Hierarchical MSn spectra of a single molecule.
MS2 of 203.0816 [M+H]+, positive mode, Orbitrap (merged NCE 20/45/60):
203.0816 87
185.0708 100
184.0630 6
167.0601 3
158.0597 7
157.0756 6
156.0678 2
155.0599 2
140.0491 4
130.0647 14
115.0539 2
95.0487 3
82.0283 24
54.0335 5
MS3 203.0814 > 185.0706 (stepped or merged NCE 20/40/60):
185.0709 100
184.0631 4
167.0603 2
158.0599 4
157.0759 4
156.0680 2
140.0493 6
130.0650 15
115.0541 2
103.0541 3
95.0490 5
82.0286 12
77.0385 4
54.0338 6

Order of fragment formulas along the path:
C11H11N2O2+ -(H2O)-> C11H9N2O+
1. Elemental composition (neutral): C11H10N2O2
2. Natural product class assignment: Alkaloids > Anthranilic acid alkaloids > Quinazoline alkaloids
3. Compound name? Vasicinone
4. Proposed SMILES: C1CC(O)c2nc3ccccc3c(=O)n21
